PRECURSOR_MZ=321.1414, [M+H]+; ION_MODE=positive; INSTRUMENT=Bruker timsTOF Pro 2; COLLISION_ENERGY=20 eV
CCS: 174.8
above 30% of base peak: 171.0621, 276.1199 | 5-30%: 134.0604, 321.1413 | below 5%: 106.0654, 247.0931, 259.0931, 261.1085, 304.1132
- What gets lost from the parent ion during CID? CH3NO (formamide (or NH3 + CO)) to 276.1199
- From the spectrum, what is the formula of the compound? C17H18F2N2O2
- Which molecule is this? 2-({[3-(2,2-difluoroethoxy)phenyl]methyl}amino)-2-phenylacetamide
- Which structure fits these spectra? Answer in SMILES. c1ccc(CNC(C(N)=O)c2ccccc2)cc1OCC(F)F
